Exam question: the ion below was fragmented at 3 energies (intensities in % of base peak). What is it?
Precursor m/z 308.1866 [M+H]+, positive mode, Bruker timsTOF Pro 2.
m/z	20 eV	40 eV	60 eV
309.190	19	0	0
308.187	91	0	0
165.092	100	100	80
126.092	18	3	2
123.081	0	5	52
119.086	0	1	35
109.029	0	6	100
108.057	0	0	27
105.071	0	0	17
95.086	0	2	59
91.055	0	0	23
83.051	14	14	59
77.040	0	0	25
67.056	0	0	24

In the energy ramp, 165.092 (C10H13O2+) starts as the base peak and 109.029 (C6H5O2+) ends as it.
{"fragments": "165.092 C10H13O2+, 126.092 C7H12NO+, 123.081 C8H11O+, 119.086 C9H11+, 109.029 C6H5O2+, 108.057 C7H8O+, 105.071 C8H9+, 95.086 C7H11+", "formula": "C17H25NO4", "smiles": "Cc1oc(C(C)(C)C)cc1C(=O)N1CCOC2(CCOC2)C1"}
